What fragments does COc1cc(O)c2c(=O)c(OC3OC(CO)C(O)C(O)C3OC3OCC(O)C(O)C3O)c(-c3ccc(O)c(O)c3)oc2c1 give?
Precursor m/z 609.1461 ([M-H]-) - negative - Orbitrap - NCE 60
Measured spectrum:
[165.019: 5; 243.029: 3 (C13H7O5-); 271.024: 39 (C14H7O6-); 285.038: 3 (C15H9O6-); 299.018: 100 (C15H7O7-); 314.042: 13 (C16H10O7-)]
